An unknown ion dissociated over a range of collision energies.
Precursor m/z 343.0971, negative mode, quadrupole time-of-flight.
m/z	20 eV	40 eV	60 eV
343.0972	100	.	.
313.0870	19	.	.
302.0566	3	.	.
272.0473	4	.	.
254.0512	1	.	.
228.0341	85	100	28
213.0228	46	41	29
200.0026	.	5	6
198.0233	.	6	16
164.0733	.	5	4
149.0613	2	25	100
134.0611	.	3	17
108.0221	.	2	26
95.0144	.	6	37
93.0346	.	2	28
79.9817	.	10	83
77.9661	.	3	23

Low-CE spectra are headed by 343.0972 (C14H19N2O6S-); high-CE spectra are headed by 149.0613 (C9H9O2-).
Question: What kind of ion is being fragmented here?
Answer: [M-H]-
Question: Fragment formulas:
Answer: 313.0870 C13H17N2O5S-, 228.0341 C9H10NO4S-, 213.0228 C9H9O4S-, 198.0233 C8H8NO3S-, 149.0613 C9H9O2-, 108.0221 C6H4O2-, 93.0346 C6H5O-, 79.9817 H2NO2S-
Question: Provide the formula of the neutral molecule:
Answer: C14H20N2O6S
Question: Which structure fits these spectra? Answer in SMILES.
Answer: O=S(=O)(NCCCC(=O)NOC)c1ccc2c(c1)OCCCO2
